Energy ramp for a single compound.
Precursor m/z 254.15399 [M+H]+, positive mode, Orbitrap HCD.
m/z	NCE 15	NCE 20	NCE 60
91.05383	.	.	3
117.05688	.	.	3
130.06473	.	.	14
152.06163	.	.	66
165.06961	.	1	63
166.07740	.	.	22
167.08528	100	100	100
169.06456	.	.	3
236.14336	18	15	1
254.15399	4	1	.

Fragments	236.14336 C17H18N+; 167.08528 C13H11+; 166.07740 C13H10+; 165.06961 C13H9+; 130.06473 C9H8N+
Formula	C17H19NO
Smiles	CC1C(O)CN1C(c1ccccc1)c1ccccc1
